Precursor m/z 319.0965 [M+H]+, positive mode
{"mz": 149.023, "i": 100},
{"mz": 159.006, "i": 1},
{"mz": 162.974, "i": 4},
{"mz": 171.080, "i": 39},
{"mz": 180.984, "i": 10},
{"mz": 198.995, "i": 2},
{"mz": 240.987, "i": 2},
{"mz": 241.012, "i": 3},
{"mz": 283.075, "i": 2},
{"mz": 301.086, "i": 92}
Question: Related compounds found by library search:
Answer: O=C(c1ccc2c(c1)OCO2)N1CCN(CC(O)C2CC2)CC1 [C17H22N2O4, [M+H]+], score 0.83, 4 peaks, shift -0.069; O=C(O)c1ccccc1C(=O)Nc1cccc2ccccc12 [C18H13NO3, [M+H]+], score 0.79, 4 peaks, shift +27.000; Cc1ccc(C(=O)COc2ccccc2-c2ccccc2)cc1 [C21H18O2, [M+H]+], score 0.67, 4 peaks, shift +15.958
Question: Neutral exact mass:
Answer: 318.0892
Question: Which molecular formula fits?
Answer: C20H14O4
Question: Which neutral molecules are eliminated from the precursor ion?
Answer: H2O (water) to 301.086
Question: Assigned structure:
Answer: O=C(O)c1ccccc1C(=O)c1ccc(O)c(-c2ccccc2)c1
Question: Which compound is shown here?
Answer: Fendizoic acid
Question: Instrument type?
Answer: Orbitrap ID-X
Question: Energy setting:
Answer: NCE 20
